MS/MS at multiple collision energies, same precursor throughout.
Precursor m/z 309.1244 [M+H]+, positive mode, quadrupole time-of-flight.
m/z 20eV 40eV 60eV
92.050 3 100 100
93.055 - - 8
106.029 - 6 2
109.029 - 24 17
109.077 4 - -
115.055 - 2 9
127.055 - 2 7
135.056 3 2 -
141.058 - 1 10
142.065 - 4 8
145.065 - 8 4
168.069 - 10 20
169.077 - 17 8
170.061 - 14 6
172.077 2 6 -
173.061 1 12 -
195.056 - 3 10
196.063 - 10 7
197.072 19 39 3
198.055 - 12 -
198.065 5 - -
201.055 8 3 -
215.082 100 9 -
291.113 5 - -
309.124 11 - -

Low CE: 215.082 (C12H11N2O2+) most intense. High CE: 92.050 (C6H6N+) most intense.
Top-ranked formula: C18H16N2O3
Record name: 3-(phenoxymethyl)-N-[(pyridin-2-yl)methyl]furan-2-carboxamide
Candidate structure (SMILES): O=C(NCc1ccccn1)c1occc1COc1ccccc1
